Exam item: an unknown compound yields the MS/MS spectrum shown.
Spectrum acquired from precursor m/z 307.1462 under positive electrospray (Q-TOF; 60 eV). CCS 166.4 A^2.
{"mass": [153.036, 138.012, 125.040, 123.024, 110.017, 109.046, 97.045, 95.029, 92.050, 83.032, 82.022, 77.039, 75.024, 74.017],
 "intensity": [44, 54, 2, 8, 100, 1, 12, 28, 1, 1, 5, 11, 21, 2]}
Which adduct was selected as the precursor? [M+H]+
Monoisotopic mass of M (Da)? 306.1380
Which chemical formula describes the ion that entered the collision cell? C16H20FN2O3+
Base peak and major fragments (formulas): 153.036 C8H6FO2+; 138.012 C7H3FO2+; 110.017 C6H3FO+; 97.045 C6H6F+; 95.029 C6H4F+
Interpret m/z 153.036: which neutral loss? C8H14N2O
Indicative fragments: 77.039 = phenyl
What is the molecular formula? C16H19FN2O3
Rings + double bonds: 8
SMILES: COc1cccc(F)c1C(=O)N1CCCC2C(=O)N(C)CC21
